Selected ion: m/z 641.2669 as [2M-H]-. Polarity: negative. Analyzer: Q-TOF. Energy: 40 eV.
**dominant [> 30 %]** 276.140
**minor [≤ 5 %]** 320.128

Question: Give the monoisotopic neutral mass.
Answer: 321.1365
Question: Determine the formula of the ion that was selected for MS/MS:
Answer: C40H37N2O6-
Question: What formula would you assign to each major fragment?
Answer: 276.140 C19H18NO-
Question: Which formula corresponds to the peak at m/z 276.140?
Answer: C19H18NO-
Question: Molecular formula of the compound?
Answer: C20H19NO3
Question: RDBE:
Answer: 12
Question: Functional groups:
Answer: carboxylic acid, amide, benzene ring
Question: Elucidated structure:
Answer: O=C(O)C1CN(C(=O)C2Cc3ccccc3C2)Cc2ccccc21
